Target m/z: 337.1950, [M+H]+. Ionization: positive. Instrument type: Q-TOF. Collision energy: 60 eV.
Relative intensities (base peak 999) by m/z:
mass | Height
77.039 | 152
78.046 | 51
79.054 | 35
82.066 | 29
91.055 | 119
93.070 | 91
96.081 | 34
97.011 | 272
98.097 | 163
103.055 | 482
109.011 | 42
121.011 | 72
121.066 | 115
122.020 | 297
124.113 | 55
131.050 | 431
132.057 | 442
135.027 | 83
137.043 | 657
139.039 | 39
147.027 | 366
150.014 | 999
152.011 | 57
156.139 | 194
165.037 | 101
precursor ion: C18H29N2O2S+
fragments: 150.014 C8H6OS+, 137.043 C8H9S+, 132.057 C9H8O+
formula: C18H28N2O2S
rdbe: 6
groups: amide; methoxy; tertiary amine; piperidine; thiophene
smiles: c1cc(C)sc1C1CC1C(=O)NCC1CCN(CCOC)CC1
